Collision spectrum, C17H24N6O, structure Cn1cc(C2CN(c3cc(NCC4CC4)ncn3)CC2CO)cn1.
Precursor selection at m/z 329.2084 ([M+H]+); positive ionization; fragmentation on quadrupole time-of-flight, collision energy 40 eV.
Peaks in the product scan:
strong (>30%): 275.1617 329.2088 123.0669 177.1137
medium (5-30%): 287.1619 135.0668 135.0919 121.0764 147.0920 95.0616 153.1025 149.0823 175.0983 257.1514 161.0828
CCS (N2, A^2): 189.9
